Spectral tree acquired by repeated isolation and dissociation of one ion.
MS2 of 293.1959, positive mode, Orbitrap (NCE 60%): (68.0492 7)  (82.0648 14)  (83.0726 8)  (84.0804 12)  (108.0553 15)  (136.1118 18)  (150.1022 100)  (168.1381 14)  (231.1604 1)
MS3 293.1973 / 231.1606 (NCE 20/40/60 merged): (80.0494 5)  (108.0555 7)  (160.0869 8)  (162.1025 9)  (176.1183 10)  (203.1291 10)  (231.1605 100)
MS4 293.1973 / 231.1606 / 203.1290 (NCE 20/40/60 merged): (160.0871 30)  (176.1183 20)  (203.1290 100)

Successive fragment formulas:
C15H25N4O2+, minus C2H6O2 gives C13H19N4+, minus C2H4 gives C11H15N4+
{"adduct": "[M+H]+", "formula": "C15H24N4O2", "smiles": "C1CCN(C2CCCN(c3cnn(C)c3)C2=O)CC1OC"}
